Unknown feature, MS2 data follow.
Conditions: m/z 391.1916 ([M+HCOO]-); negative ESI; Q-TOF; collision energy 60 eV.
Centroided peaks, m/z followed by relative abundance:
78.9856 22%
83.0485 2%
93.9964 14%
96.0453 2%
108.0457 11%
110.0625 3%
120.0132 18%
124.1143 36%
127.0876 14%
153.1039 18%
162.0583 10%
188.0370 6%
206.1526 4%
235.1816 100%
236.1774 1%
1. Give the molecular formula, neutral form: C16H30N2O4S
2. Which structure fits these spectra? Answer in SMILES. CCC1(CC)C(NC(=O)C2CCCN(S(C)(=O)=O)C2)CC1OC
